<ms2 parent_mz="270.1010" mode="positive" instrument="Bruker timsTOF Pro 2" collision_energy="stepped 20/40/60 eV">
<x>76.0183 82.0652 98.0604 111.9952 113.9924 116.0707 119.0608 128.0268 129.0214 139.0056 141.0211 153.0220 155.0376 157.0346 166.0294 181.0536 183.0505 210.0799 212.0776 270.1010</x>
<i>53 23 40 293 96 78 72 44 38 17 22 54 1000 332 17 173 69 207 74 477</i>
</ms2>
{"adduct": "[M+H]+", "precursor_ion": "C12H17ClN3O2+", "fragments": "210.0799 C10H13ClN3+; 181.0536 C9H10ClN2+; 155.0376 C7H8ClN2+; 153.0220 C7H6ClN2+; 119.0608 C7H7N2+; 116.0707 C5H10NO2+; 111.9952 C5H3ClN+; 76.0183 C5H2N+", "formula": "C12H16ClN3O2", "rdbe": "6", "smiles": "O=C(O)CCN1CCN(c2ccc(Cl)cn2)CC1"}
